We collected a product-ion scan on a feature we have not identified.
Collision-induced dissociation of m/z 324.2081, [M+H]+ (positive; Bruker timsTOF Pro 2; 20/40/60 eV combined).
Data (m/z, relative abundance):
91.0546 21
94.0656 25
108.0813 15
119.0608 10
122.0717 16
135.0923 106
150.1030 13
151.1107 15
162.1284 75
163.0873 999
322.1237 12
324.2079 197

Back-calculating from [M+H]+, 324.2081 - 1.0073 yields a neutral mass of 323.2008 Da.
With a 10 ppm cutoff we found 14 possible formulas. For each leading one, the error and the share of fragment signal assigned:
C17H26FN3O2 -0.3 ppm, 99%
C20H25N3O +3.3 ppm, 99%
C17H29N3OS -7.1 ppm, 99%
Rather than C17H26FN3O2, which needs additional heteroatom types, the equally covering C20H25N3O is selected (+3.3 ppm, RDBE 10).
Subformula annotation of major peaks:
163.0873 C9H11N2O+, loss of C11H15N
162.1284 C11H16N+, loss of C9H10N2O
135.0923 C8H11N2+, loss of C12H15NO
Each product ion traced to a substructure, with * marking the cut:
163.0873 *C(=O)Nc1c(C)cc(C)nc1C
162.1284 *N1CCCC1Cc1ccccc1
135.0923 *Nc1c(C)cc(C)nc1C
The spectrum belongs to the C20H25N3O compound Cc1cc(C)c(NC(=O)N2CCCC2Cc2ccccc2)c(C)n1.
The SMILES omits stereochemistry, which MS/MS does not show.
